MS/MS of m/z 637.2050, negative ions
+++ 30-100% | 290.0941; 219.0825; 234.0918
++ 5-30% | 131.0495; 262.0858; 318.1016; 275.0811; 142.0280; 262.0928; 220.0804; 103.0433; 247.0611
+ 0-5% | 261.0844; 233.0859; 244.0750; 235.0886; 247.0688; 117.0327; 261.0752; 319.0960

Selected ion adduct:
[2M-H]-
Determine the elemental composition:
C17H13N5O2
Enter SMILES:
Cc1cccc2cc(C(=O)Nc3cccc(-c4nnn[nH]4)c3)oc12
Instrument:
Bruker timsTOF Pro 2
Energy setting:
60 eV
CCS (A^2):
257.6
